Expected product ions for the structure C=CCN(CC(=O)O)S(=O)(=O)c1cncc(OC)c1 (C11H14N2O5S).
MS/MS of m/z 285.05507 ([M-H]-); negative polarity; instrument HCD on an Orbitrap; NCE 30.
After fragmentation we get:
mass/charge: 172.00647 108.04500 227.04900 78.03439 64.96974
Height: 100 21 9 6 4
